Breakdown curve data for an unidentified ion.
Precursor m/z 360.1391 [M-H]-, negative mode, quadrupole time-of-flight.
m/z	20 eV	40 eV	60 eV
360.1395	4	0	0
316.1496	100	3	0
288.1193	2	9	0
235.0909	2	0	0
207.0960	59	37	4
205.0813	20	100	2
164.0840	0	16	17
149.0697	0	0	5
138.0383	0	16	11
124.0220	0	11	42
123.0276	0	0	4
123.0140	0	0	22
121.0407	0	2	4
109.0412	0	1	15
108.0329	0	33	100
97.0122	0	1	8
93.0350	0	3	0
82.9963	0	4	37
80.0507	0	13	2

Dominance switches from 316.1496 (C17H22N3OS-) to 108.0329 (C5H4N2O-) across the collision energy range.
MS2 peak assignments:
316.1496 C17H22N3OS-; 164.0840 C8H10N3O-; 138.0383 C7H8NS-; 124.0220 C6H6NS-; 109.0412 C5H5N2O-; 108.0329 C5H4N2O-; 82.9963 C4H3S-; 80.0507 C5H6N-
Proposed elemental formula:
C18H23N3O3S
Top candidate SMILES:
O=C(O)c1sccc1CN1CCC(Cc2nc(C3CCC3)no2)CC1
